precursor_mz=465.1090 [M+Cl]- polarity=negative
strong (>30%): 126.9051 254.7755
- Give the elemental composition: C17H21F3N6O2S
- Precursor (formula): C17H21ClF3N6O2S-
- Which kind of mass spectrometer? Orbitrap ID-X
- Which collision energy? NCE 20%
